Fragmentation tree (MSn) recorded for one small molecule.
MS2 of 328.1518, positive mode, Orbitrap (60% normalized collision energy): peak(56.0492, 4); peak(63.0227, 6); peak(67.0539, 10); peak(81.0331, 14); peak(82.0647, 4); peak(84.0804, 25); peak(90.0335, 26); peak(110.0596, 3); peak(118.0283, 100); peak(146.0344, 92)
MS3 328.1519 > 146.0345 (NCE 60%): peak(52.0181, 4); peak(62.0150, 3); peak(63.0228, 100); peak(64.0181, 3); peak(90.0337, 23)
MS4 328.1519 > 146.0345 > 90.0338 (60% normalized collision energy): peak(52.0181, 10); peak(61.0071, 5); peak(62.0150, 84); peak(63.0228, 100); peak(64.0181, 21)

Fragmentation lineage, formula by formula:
C15H18N7O2+ -(C8H14N4O)-> C7H4N3O+ -(CN2O)-> C6H4N+
1. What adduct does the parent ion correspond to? [M+H]+
2. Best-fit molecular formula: C15H17N7O2
3. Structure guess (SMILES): c12cc(C(=O)N3CCCC(n4cc(CO)nn4)C3)ccc1n[nH]n2
